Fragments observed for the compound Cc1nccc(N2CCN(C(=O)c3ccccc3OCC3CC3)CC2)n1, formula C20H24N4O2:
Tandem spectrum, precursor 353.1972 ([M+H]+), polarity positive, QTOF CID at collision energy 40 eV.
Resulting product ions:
Dominant: 121.0288 [C7H5O2+] 122.0716 [C6H8N3+] 136.0872 [C7H10N3+] 163.0984 [C8H11N4+] 177.1137 [C9H13N4+] 179.1294 [C9H15N4+] 190.0867 [C11H12NO2+]
Intermediate: 110.0716 [C5H8N3+] 123.0789 134.0718 [C7H8N3+] 135.0791 [C9H11O+] 147.0807 [C10H11O+] 233.1768 244.1335 [C15H18NO2+] 297.1350 [C16H17N4O2+] 353.1976 [C20H25N4O2+]
Ion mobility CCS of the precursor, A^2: 190.5
